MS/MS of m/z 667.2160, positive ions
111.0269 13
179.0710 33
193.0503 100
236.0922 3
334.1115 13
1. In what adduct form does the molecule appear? [2M+H]+
2. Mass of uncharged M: 333.1035
3. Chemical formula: C17H19NO4S
4. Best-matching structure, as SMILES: COc1cc(C(=O)N(C)Cc2sccc2C)cc2c1OCCO2
5. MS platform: Bruker timsTOF Pro 2
6. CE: 40 eV
7. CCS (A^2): 248.3
